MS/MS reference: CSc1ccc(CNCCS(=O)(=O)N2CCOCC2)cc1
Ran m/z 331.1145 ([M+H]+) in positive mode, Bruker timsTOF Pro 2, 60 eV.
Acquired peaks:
mass_to_charge: [78.0466, 121.0111, 122.0188, 137.0424]
intensity: [51, 244, 903, 1000]
